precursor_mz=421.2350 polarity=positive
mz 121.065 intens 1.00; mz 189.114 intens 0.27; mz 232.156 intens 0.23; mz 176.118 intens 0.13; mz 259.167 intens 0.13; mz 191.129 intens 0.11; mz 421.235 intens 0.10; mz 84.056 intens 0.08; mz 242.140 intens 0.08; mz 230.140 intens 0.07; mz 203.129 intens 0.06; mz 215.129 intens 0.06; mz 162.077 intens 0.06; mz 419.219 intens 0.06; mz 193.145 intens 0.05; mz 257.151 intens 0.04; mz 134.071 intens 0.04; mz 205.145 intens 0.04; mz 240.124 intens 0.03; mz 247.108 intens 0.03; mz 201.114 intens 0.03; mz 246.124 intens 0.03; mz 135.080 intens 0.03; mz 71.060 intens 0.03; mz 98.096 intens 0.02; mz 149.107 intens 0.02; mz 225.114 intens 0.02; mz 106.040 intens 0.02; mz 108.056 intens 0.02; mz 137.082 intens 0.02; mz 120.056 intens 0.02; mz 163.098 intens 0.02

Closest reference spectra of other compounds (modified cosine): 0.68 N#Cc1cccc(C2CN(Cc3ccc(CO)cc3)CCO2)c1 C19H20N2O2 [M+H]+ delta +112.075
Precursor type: [M+H]+
What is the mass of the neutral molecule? 420.2274
What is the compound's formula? C23H28N6O2
Major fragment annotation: 259.167 C13H19N6+; 242.140 C13H16N5+; 176.118 C10H14N3+; 121.065 C8H9O+; 84.056 C3H6N3+
Record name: 3-(4-METHOXYPHENYL)-N-{1-[5-(4-METHYLPIPERIDIN-1-YL)PYRIMIDIN-4-YL]-1H-PYRAZOL-4-YL}PROPANAMIDE
Connectivity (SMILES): COc1ccc(CCC(=O)Nc2cnn(-c3ncncc3N3CCC(C)CC3)c2)cc1
Instrument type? Orbitrap ID-X
Collision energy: NCE 45
